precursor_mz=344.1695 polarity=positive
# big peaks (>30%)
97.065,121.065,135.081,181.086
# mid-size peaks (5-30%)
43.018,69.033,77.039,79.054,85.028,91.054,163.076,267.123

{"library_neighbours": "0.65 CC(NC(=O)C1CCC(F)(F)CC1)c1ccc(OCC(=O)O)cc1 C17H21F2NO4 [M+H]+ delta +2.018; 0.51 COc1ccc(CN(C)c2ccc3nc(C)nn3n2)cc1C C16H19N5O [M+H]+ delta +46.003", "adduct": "[M+NH4]+", "formula": "C16H22O7", "fragments": "267.123 C14H19O5+, 181.086 C10H13O3+, 135.081 C9H11O+, 85.028 C4H5O2+, 69.033 C4H5O+", "smiles": "CC=CC(=O)OC1C=CC(O)C(OC(C)=O)CCC(=O)OC1C", "instrument": "Orbitrap ID-X, MSn scans merged into one pseudo-MS2", "collision_energy": "stepped or merged NCE 15/20/40/60"}
